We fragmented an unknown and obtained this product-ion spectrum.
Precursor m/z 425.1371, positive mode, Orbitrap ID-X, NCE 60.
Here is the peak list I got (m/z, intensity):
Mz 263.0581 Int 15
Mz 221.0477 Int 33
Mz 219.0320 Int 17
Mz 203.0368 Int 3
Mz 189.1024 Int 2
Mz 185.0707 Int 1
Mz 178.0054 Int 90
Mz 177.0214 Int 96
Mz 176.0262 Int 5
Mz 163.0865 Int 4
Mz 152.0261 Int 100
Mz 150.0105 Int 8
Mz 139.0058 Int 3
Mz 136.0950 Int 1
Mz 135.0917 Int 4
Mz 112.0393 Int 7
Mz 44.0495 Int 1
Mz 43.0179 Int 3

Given [M+H]+, one obtains M = 425.1371 - 1.0073 = 424.1298 Da.
Elemental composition C22H21ClN4O3 (-0.9 ppm, RDBE 14), picked from 118 formulas within 5 ppm.
Can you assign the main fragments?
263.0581 C13H12ClN2O2+, loss of C9H10N2O
221.0477 C11H10ClN2O+, loss of C11H12N2O2
219.0320 C11H8ClN2O+, loss of C11H14N2O2
178.0054 C9H5ClNO+, loss of C13H17N3O2
177.0214 C9H6ClN2+, loss of C13H16N2O3
152.0261 C8H7ClN+, loss of C14H15N3O3
150.0105 C8H5ClN+, loss of C14H17N3O3
Substructure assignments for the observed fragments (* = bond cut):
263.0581 *CCNC(=O)c1c(-c2ccccc2Cl)noc1C
178.0054 *c1onc(-c2ccccc2Cl)c1*
Output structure Cc1nn(CCNC(=O)c2c(-c3ccccc3Cl)noc2C)c(C)c1-c1ccco1, formula C22H21ClN4O3.
